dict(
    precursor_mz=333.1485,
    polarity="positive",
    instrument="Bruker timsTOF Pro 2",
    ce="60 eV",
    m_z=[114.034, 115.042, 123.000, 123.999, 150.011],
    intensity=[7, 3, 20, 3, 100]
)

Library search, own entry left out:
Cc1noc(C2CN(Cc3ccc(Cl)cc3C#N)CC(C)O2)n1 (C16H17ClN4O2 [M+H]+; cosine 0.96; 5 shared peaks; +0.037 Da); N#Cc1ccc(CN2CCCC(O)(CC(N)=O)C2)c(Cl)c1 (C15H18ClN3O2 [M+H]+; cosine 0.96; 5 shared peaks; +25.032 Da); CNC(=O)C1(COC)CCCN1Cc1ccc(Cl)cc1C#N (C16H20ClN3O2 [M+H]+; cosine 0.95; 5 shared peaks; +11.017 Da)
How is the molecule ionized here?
[M+H]+
What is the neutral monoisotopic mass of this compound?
332.1404
Formulas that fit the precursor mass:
C22H20O3 (-0.1 ppm), C20H22F2S (+0.6 ppm), C14H22ClFN4O2 (-0.9 ppm), C17H21ClN4O (+2.5 ppm), C20H19F3O (+7.3 ppm); 58 CHNOPSFCl formulas within 10 ppm
Give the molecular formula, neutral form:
C17H21ClN4O
Major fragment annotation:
150.011 C8H5ClN+, 123.000 C7H4Cl+, 114.034 C8H4N+
Propose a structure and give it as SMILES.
c1(C#N)cc(Cl)ccc1CN1CCC2C(C1)NC(=O)N2C(C)C
Putative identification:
2-{[(3aR,7aS)-2-oxo-1-(propan-2-yl)-octahydro-1H-imidazo[4,5-c]pyridin-5-yl]methyl}-5-chlorobenzonitrile
